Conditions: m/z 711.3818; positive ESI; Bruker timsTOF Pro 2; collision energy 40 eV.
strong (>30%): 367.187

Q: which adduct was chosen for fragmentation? [2M+Na]+
Top-ranked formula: C17H24N6O2
